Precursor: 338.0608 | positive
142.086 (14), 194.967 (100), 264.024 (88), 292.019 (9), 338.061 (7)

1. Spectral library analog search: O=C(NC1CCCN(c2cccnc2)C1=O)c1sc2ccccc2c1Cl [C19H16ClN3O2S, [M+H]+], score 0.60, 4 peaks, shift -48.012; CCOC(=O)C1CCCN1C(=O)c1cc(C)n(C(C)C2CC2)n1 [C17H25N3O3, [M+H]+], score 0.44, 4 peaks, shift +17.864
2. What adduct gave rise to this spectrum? [M+H]+
3. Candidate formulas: C16H16ClNO3S (-1.2 ppm), C13H10F2N5O2P (-1.5 ppm), C9H12F5N3O3S (+4.7 ppm); 48 CHNOPSFCl formulas within 5 ppm
4. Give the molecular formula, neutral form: C16H16ClNO3S
5. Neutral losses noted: C2H6O (ethanol) to 292.019
6. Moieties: ester; amide; benzene ring; pyrrolidine; thiophene; aryl chloride
7. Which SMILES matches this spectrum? CCOC(=O)C1CCCN1C(=O)c1sc2ccccc2c1Cl
8. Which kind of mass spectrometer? Orbitrap ID-X
9. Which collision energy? NCE 20%
